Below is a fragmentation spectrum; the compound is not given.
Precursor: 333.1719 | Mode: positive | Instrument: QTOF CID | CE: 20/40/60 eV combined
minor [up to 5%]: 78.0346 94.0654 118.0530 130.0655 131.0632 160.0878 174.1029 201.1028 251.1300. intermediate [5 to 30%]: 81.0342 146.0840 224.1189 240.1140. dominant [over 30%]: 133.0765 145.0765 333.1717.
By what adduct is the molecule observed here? [M+H]+. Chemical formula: C20H20N4O. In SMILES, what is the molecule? Cc1nc2ccccn2c1CN(Cc1cccnc1)Cc1ccco1. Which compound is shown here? [(furan-2-yl)methyl]({2-methylimidazo[1,2-a]pyridin-3-yl}methyl)[(pyridin-3-yl)methyl]amine.
